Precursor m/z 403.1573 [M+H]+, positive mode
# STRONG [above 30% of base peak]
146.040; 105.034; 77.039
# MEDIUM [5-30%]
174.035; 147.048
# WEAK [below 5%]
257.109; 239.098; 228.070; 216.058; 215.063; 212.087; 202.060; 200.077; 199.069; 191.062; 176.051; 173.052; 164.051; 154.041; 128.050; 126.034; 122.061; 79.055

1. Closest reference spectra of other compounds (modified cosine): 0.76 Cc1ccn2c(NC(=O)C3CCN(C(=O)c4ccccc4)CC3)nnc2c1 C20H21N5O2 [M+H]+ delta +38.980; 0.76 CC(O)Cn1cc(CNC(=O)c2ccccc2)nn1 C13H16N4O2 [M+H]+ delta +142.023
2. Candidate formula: C23H19FN4O2
3. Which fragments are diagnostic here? 105.034 = benzoyl, 77.039 = phenyl
4. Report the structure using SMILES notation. O=C(NC1(c2noc(-c3cnc4c(F)cccc4c3)n2)CCCC1)c1ccccc1
5. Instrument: Bruker timsTOF Pro 2
6. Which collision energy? 60 eV
7. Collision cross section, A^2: 201.6
